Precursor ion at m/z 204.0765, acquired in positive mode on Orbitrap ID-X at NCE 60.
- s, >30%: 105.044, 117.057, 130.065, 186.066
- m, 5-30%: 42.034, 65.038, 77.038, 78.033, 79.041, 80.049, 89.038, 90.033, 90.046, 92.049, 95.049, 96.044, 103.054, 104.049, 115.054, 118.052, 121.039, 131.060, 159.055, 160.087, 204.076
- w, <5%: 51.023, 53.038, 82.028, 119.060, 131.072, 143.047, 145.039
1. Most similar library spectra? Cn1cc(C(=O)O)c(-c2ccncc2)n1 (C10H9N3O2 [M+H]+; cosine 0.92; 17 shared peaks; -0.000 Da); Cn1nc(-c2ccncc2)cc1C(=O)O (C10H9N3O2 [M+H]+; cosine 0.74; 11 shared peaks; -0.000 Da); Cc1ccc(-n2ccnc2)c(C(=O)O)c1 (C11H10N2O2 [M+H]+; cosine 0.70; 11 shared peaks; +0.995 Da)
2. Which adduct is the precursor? [M+H]+
3. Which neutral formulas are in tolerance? C10H9N3O2 (-1.2 ppm), C7H13ClF3N (+1.8 ppm), C5H10ClN7 (+3.0 ppm)
4. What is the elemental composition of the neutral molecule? C10H9N3O2
5. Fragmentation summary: 186.066 C10H8N3O+, 160.087 C9H10N3+, 143.047 C8H5N3+, 80.049 C5H6N+, 79.041 C5H5N+, 78.033 C5H4N+
6. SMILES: Cn1cc(C(=O)O)c(-c2cccnc2)n1
